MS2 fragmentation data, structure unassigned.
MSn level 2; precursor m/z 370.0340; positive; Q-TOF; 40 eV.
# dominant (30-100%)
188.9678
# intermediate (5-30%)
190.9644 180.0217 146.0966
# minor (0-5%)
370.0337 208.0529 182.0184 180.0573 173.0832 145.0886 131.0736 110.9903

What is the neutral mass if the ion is [M+H]+? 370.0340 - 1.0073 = 369.0267 Da.
Of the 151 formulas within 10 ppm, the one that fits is C16H16ClNO3S2 (+1.9 ppm, RDBE 9).
Observed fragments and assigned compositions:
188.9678 C6H5O3S2+, loss of C10H12ClN
180.0217 C9H7ClNO+, loss of C7H10O2S2
146.0966 C10H12N+, loss of C6H5ClO3S2
131.0736 C9H9N+, loss of C7H8ClO3S2
110.9903 C5H3OS+, loss of C11H14ClNO2S
For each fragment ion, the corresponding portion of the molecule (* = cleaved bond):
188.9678 *C(=O)c1csc(S(C)(=O)=O)c1
146.0966 *c1cc(C)c2c(c1)CCCN2*
110.9903 *C(=O)c1csc(*)c1
Correct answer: Cc1cc(Cl)cc2c1N(C(=O)c1csc(S(C)(=O)=O)c1)CCC2 with formula C16H16ClNO3S2
